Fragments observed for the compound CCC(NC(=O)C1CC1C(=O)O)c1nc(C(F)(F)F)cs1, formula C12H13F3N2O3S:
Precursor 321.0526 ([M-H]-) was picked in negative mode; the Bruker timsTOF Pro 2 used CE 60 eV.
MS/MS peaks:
81.9758 999
131.9747 51
151.9777 84
Collision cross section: 176.8
